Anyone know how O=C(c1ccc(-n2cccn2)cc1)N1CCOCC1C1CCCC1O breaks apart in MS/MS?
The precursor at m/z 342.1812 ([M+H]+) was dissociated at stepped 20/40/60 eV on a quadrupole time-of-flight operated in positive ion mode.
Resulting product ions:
86.0604: 0.04 C4H8NO+
89.0387: 0.03 C7H5+
115.0546: 0.02
116.0501: 0.16 C8H6N+
117.0470: 0.06
142.0530: 0.06 C9H6N2+
143.0608: 0.21 C9H7N2+
154.1229: 0.05 C9H16NO+
171.0560: 1.00 C10H7N2O+
214.0980: 0.05 C12H12N3O+
324.1715: 0.14 C19H22N3O2+
342.1817: 0.07 C19H24N3O3+
